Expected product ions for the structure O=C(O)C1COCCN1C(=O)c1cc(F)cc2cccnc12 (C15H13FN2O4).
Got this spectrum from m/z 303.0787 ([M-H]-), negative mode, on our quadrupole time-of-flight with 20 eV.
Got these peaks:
> 30 %: m/z 146.0409, 190.0310
5–30 %: m/z 303.0800
≤ 5 %: m/z 231.0937, 259.0890
